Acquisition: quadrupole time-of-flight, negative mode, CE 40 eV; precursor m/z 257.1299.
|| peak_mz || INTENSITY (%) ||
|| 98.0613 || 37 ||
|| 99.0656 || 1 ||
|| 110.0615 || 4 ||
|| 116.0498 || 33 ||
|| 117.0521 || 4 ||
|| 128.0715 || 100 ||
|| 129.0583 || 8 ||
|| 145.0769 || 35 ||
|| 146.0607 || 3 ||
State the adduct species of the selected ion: [M-H]-
Candidate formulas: C8H18N8S (-1.3 ppm), C15H18N2O2 (+1.4 ppm), C12H22ClF3 (+3.7 ppm), C13H23O3P (-5.1 ppm), C8H15FN8O (+7.3 ppm); 13 CHNOPSFCl formulas within 10 ppm
Neutral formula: C15H18N2O2
Q: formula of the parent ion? C15H17N2O2-
Can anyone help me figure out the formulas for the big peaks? 145.0769 C9H9N2-, 128.0715 C6H10NO2-, 98.0613 C5H8NO-
List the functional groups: amide; benzene ring; indole
Can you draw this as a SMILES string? O=C(NCc1cc2ccccc2[nH]1)C1CCOCC1
